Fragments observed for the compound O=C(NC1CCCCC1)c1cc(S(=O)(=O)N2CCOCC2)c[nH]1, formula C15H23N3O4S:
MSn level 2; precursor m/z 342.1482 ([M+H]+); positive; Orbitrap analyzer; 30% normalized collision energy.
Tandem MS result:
mz,intensity
55.054,5
83.085,11
86.060,13
88.076,61
93.045,12
129.996,5
153.102,15
173.002,94
173.986,11
217.065,7
255.080,100
